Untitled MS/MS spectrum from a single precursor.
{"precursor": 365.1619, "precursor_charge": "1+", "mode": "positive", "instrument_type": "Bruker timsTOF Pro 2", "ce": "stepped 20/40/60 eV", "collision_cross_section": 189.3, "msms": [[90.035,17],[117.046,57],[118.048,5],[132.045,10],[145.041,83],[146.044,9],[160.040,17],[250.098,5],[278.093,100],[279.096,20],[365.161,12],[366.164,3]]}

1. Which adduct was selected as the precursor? [M+H]+
2. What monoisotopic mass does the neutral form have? 364.1535
3. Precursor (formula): C20H21N4O3+
4. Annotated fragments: 278.093 C16H12N3O2+; 250.098 C15H12N3O+; 160.040 C9H6NO2+; 145.041 C8H5N2O+; 132.045 C8H6NO+; 117.046 C7H5N2+
5. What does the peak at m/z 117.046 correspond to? C7H5N2+
6. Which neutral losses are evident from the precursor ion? C4H9NO (morpholine) to 278.093
7. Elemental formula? C20H20N4O3
8. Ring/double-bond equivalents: 13
9. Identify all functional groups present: amide; benzene ring; pyridine; morpholine; imidazole
10. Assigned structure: Cc1ccc(NC(=O)c2ncc3ccccn23)cc1C(=O)N1CCOCC1
